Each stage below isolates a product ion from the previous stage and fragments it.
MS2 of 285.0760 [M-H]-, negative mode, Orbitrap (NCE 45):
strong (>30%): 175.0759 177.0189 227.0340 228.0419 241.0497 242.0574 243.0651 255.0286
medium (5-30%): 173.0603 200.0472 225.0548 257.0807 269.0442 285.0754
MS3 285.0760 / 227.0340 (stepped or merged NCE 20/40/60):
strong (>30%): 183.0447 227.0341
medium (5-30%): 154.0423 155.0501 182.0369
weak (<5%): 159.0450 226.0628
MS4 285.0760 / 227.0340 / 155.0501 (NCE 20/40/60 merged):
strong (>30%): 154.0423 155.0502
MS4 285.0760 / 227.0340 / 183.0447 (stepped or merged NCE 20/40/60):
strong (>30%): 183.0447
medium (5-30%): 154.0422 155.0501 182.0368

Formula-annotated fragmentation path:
C16H13O5-, minus C3H6O gives C13H7O4-, minus CO2 gives C12H7O2-
Question: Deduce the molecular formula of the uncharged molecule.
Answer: C16H14O5
Question: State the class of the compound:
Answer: Neoflavans
Question: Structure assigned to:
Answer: (4R)-5,7-dihydroxy-4-(4-methoxyphenyl)-3,4-dihydro-2H-1-benzopyran-2-one
Question: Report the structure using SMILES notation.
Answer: COc1ccc(C2CC(=O)Oc3cc(O)cc(O)c32)cc1
